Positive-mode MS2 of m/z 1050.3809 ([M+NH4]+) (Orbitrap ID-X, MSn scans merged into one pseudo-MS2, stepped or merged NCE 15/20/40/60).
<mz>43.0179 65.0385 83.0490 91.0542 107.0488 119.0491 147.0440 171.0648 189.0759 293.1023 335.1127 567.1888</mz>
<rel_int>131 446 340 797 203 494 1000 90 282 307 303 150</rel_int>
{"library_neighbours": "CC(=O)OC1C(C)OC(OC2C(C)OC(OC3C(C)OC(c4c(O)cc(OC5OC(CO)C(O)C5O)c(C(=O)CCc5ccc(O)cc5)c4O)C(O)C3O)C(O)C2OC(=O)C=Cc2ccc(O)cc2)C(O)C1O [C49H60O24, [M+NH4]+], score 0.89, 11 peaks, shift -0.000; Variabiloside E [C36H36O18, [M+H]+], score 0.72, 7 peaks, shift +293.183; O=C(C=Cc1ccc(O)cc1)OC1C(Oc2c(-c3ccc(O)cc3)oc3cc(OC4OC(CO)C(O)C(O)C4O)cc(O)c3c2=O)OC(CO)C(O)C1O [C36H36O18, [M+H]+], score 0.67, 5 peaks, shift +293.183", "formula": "C49H60O24", "fragments": "189.0759 C8H13O5+, 147.0440 C9H7O2+, 119.0491 C8H7O+, 107.0488 C7H7O+, 91.0542 C7H7+, 83.0490 C5H7O+, 65.0385 C5H5+, 43.0179 C2H3O+", "rdbe": "20", "class": "Phenylpropanoids and polyketides > Flavonoids > Flavonoid glycosides", "smiles": "O(C1OC(C)C(O)C(O)C1O)C1C(c2c(O)cc(OC3OC(C)C(OC4OC(C)C(O)C(O)C4OC(C)=O)C(O)C3OC(=O)C=Cc3ccc(O)cc3)c(C(=O)CCc3ccc(O)cc3)c2O)OCC(O)C1O"}
